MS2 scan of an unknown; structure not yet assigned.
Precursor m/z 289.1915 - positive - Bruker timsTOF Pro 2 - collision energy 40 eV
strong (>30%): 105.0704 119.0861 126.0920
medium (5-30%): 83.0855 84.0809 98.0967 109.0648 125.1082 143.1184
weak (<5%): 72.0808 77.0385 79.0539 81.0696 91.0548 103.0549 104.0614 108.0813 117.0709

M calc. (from [M+H]+): 289.1915 - 1.0073 = 288.1842 Da
Candidate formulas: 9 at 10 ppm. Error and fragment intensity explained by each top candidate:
C17H24N2O2 +1.5 ppm, 99%
C14H25FN2O3 -2.4 ppm, 64%
C10H21FN8O +6.9 ppm, 97%
Fragment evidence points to C17H24N2O2; deviation +1.5 ppm, 7 rings plus double bonds.
Major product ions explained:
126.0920 C7H12NO+, loss of C10H13NO
125.1082 C7H13N2+, loss of C10H12O2
119.0861 C9H11+, loss of C8H14N2O2
105.0704 C8H9+, loss of C9H16N2O2
98.0967 C6H12N+, loss of C11H13NO2
84.0809 C5H10N+, loss of C12H15NO2; tetrahydropyridinium (piperidine type)
83.0855 C6H11+, loss of C11H14N2O2
Putative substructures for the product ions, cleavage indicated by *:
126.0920 *C1CCC(=O)NC1(C)C
119.0861 *CCc1ccccc1C
105.0704 *Cc1ccccc1C
Output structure Cc1ccccc1CCC(=O)NC1CCC(=O)NC1(C)C, formula C17H24N2O2.
